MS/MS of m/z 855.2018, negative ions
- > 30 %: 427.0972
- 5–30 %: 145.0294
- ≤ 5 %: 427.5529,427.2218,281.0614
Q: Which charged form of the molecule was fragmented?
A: [2M-H]-
Q: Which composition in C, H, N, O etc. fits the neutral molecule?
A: C21H20N2O6S
Q: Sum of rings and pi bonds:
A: 13
Q: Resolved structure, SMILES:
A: C1COCCN1S(=O)(=O)c1cc(NC(=O)c2cc(=O)c3ccccc3o2)ccc1C
Q: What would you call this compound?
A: N-[4-methyl-3-(morpholine-4-sulfonyl)phenyl]-4-oxo-4H-chromene-2-carboxamide
Q: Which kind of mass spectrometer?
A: Bruker timsTOF Pro 2
Q: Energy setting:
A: 20/40/60 eV combined
Q: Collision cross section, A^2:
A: 272.0
